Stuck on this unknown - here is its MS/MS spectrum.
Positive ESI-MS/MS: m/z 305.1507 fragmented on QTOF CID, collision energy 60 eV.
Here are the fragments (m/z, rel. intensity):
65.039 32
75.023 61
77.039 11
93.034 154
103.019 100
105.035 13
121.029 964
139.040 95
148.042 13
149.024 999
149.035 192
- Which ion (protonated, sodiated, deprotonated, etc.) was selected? [M+H]+
- Provide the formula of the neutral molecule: C16H20N2O4
- Give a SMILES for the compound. CC(=O)N(C)C1CCN(C(=O)c2ccc(C(=O)O)cc2)CC1
